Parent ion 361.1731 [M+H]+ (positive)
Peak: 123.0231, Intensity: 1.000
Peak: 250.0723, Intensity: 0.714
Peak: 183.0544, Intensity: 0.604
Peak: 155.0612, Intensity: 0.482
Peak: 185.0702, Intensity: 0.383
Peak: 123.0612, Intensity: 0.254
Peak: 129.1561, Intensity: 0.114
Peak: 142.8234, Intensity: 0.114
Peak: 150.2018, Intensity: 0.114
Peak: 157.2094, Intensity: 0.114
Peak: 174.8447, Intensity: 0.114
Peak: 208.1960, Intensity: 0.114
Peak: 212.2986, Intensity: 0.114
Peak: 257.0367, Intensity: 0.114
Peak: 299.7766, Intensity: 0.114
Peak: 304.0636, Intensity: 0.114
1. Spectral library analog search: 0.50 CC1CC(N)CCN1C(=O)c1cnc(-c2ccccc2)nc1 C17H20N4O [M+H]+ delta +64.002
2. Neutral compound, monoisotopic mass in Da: 360.1649
3. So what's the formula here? C20H22F2N2O2
4. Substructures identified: amide, benzene ring, aryl fluoride
5. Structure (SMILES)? CC(C)C(NC(=O)c1ccc(F)cc1)C(=O)NCCc1ccc(F)cc1
6. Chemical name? N-[2-(4-fluorophenyl)ethyl]-2-[(4-fluorophenyl)formamido]-3-methylbutanamide
7. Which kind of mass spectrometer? Bruker timsTOF Pro 2
8. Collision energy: 40 eV
9. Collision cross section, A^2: 251.3
